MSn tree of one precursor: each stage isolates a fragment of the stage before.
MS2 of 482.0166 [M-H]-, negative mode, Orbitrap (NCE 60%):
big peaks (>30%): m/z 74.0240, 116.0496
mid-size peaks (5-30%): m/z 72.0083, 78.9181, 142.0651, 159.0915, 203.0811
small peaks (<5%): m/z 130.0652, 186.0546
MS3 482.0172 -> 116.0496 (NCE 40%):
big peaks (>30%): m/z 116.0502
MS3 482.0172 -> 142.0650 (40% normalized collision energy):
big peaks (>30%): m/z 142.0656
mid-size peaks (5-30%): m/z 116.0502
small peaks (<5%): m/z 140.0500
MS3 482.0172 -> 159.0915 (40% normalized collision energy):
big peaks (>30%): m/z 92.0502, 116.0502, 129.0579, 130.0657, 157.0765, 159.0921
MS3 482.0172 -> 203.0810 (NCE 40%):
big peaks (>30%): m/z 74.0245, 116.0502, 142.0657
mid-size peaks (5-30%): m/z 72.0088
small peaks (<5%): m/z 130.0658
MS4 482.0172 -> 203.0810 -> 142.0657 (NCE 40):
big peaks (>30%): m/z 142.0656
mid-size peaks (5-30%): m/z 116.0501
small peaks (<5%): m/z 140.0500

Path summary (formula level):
C22H17BrN3O3S- -(C14H11BrN2O3S)-> C8H6N-
C22H17BrN3O3S- -(C12H6BrNO3S)-> C10H11N2-
C22H17BrN3O3S- -(C11H6BrNOS)-> C11H11N2O2- -(CH3NO2)-> C10H8N-
{"formula": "C22H18BrN3O3S", "smiles": "O=C(Cc1csc(-c2cccc(Br)c2)n1)NC(Cc1c[nH]c2ccccc12)C(=O)O"}
